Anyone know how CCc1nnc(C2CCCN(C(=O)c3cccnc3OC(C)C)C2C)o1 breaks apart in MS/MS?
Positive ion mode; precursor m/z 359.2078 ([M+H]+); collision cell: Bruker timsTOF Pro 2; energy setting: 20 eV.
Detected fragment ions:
mz_values: [122.0243,153.1031,164.0711,179.1184,196.1451,317.1619,359.2085]
intensity_values: [11,2,12,10,66,100,10]
label: ["C6H4NO2+","C8H13N2O+","C9H10NO2+","C10H15N2O+","C10H18N3O+","C16H21N4O3+","C19H27N4O3+"]
